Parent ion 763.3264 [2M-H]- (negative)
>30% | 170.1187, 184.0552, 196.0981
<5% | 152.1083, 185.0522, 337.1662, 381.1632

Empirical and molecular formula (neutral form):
C17H26N4O4S
What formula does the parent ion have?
C34H51N8O8S2-
Fragment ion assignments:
196.0981 C10H14NO3-; 184.0552 C7H10N3OS-; 170.1187 C9H16NO2-
What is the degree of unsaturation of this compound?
7
Give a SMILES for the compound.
C1C(C(=O)O)C(C)(C)C1C(C)NC(=O)Nc1nnc(C2CCOCC2)s1
Instrument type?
Bruker timsTOF Pro 2
Collision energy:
60 eV
Collision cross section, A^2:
290.1
